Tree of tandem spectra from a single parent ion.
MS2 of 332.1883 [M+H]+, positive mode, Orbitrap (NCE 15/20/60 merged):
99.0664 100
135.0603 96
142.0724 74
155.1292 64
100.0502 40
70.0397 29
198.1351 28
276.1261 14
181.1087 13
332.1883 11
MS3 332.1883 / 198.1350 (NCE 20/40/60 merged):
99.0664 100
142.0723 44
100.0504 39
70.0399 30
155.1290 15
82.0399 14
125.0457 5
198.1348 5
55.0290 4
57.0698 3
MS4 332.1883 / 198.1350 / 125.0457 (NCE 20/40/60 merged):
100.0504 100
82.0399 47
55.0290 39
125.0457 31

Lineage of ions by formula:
C17H23FN5O+, minus C9H7F gives C8H16N5O+, minus C4H11N gives C4H5N4O+
Formula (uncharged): C17H22FN5O. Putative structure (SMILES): CC(C)(C)n1ncnc1CNC(=O)NC1CCc2cc(F)ccc21.
